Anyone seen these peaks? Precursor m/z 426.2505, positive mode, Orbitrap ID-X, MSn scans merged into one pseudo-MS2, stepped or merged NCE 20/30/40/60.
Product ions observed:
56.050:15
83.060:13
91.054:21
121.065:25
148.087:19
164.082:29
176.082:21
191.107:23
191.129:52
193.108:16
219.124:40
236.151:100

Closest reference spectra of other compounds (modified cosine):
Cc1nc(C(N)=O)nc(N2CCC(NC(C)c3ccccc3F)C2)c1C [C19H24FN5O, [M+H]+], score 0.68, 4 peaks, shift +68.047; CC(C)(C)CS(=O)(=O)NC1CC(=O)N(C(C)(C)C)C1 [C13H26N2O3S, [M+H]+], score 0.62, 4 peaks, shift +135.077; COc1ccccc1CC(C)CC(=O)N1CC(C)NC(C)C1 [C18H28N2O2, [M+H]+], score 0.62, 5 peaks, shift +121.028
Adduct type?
[M+H]+
Formulas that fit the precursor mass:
C23H31N5O3 (+1.3 ppm), C15H32F5N5O3 (+1.6 ppm), C17H32N9O2P (+3.7 ppm), C13H29F6N9 (-4.2 ppm), C21H28FN9 (-4.6 ppm); 31 CHNOPSFCl formulas within 5 ppm
Elemental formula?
C23H31N5O3
Determine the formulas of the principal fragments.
236.151 C11H18N5O+; 219.124 C11H15N4O+; 191.129 C10H15N4+; 164.082 C8H10N3O+; 121.065 C8H9O+
Structure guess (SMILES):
COc1ccccc1CC(C)CC(=O)N1CCN(c2nnc(C)c(C)c2C(N)=O)CC1
